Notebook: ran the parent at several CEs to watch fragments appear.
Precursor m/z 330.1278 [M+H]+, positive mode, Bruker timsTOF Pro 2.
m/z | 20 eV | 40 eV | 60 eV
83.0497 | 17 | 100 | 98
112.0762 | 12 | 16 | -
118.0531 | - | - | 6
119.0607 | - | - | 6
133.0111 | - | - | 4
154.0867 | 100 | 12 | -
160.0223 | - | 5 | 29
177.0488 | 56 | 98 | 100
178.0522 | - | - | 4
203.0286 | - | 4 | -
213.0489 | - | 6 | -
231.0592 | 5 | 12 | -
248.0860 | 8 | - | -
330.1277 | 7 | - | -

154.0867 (C8H12NO2+) dominates at low energy and 177.0488 (C9H9N2S+) at high energy.
Formula	C17H19N3O2S
Smiles	s1ccnc1-c1cccc(NC(=O)CCNC(=O)C2CC2C)c1
Name	3-[(2-methylcyclopropyl)formamido]-N-[3-(1,3-thiazol-2-yl)phenyl]propanamide
